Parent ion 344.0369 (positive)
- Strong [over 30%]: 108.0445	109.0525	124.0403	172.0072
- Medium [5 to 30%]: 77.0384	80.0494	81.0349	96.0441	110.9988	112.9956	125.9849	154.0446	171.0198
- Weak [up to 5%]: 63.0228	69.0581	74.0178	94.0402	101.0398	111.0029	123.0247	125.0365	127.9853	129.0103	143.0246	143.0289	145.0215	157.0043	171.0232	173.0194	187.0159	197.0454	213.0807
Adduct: [M+H]+
Formula: C14H14ClNO5S
Fragments: 172.0072 C6H6NO3S+, 109.0525 C6H7NO+, 108.0445 C6H6NO+
Smiles: COc1cc(S(=O)(=O)Nc2cccc(O)c2)c(OC)cc1Cl
Instrument: Bruker timsTOF Pro 2
Collision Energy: 20/40/60 eV combined
Ccs: 176.7
